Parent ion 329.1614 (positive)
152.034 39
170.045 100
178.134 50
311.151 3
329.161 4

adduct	[M+H]+
formula	C17H20N4O3
fragments	178.134 C10H16N3+; 152.034 C7H6NO3+
smiles	COc1cc[nH]c(=O)c1C(=O)Nc1cc(C2CC3CCC2C3)[nH]n1
name	N-(5-{bicyclo[2.2.1]heptan-2-yl}-1H-pyrazol-3-yl)-4-methoxy-2-oxo-1,2-dihydropyridine-3-carboxamide
instrument	Orbitrap ID-X
collision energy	NCE 30
